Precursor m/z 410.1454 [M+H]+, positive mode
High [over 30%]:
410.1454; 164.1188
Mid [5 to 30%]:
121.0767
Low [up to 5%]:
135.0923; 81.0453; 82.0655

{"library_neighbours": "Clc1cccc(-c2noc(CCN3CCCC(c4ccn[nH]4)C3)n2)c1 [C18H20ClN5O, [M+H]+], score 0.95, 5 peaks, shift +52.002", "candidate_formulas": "C21H20FN5OS (+2.1 ppm), C21H23N5S2 (-3.3 ppm), C15H23Cl2F2N7 (+5.2 ppm), C18H16FN9O2 (-7.3 ppm); 156 CHNOPSFCl formulas within 10 ppm", "formula": "C21H20FN5OS", "precursor_ion": "C21H21FN5OS+", "smiles": "O=c1[nH]c(CN2CCCC(c3ccn[nH]3)C2)nc2cc(-c3ccc(F)cc3)sc12", "instrument": "Bruker timsTOF Pro 2", "collision_energy": "20/40/60 eV combined", "ccs": "198.9"}
